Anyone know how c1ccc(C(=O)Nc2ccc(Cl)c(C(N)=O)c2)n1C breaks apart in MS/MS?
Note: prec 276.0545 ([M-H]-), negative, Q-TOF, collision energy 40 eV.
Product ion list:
mz <- c(80.050, 147.055, 147.060, 151.992, 194.997, 195.001, 197.072, 233.050, 276.053)
intensity <- c(72, 33, 13, 46, 20, 5, 100, 10, 5)
